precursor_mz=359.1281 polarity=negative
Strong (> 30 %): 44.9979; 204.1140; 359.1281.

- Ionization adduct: [M+Cl]-
- Which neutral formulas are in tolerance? C18H20N4O2 (+0.2 ppm), C10H21F5N4O2 (+0.7 ppm), C16H25N2O3P (-4.9 ppm); 18 CHNOPSFCl formulas within 5 ppm
- What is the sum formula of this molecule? C18H20N4O2
- What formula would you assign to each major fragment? 204.1140 C11H14N3O-
- Proper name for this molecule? 1,4-Piperazinedicarboxanilide
- Annotated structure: O=C(Nc1ccccc1)N1CCN(C(=O)Nc2ccccc2)CC1
- Instrument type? Orbitrap ID-X
- Which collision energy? NCE 15
